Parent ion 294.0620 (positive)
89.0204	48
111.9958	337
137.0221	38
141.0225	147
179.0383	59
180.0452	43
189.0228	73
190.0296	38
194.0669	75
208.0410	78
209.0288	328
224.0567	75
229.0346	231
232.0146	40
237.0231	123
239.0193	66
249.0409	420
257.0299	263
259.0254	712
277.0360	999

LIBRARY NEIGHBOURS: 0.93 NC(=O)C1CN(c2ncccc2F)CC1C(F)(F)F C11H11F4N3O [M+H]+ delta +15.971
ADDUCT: [M+H]+
CANDIDATE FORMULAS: C8H14F3NO5S (+0.8 ppm), C11H11ClF3N3O (+1.5 ppm), C14H12FNO3S (+8.6 ppm), C12H4FN9 (-9.0 ppm); 49 CHNOPSFCl formulas within 10 ppm
FORMULA: C11H11ClF3N3O
FRAGMENTS: 277.0360 C11H9ClF3N2O+; 259.0254 C11H7ClF3N2+; 257.0299 C11H8ClF2N2O+; 249.0409 C10H9ClF3N2+; 237.0231 C11H7ClFN2O+; 208.0410 C10H9ClN2O+; 180.0452 C9H9ClN2+; 89.0204 C4H3F2+
NEUTRAL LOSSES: H3N (ammonia) to 277.0360, CH3NO (formamide (or NH3 + CO)) to 249.0409
RDBE: 6
SMILES: NC(=O)C1CN(c2ccc(Cl)cn2)CC1C(F)(F)F
INSTRUMENT: Bruker timsTOF Pro 2
COLLISION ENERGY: 40 eV
CCS: 155.2
